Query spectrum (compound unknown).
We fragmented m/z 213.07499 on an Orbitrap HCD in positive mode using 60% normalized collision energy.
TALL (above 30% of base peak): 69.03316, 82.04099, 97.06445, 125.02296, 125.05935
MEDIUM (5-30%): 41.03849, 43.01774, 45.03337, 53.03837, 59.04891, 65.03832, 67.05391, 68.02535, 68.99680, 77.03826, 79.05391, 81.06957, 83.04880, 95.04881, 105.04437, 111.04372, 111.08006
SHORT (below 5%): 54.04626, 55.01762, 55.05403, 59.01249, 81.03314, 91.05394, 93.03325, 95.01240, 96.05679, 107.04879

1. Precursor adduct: [M+H]+
2. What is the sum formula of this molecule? C10H12O5
3. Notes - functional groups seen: carboxylic acid, methoxy
4. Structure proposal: COc1cc(C(C)CC(=O)O)oc(=O)c1
